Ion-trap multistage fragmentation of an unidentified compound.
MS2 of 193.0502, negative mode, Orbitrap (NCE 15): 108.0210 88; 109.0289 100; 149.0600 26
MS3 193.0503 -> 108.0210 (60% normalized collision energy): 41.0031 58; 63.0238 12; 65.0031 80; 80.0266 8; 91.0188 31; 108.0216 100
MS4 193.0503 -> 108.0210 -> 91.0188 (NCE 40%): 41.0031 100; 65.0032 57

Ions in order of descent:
C10H9O4- -(C4H5O2)-> C6H4O2- -(HO)-> C6H3O-
Q: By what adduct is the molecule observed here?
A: [M-H]-
Q: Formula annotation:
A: C10H10O4
Q: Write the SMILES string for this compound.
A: O=C(O)CC1COc2ccccc2O1
